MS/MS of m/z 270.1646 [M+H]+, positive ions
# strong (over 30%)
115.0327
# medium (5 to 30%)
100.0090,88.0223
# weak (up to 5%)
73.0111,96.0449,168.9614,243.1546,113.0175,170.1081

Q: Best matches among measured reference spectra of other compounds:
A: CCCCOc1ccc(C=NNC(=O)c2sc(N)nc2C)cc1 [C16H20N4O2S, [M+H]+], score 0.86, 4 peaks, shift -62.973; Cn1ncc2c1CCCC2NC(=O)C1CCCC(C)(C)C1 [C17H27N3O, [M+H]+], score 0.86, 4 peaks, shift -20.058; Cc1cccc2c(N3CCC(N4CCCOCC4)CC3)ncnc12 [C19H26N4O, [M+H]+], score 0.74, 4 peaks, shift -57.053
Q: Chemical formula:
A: C13H23N3OS
Q: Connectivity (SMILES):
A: CCc1nnc(C(=O)N(CC)CC(CC)CC)s1
Q: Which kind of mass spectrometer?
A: Bruker timsTOF Pro 2
Q: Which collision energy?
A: 60 eV
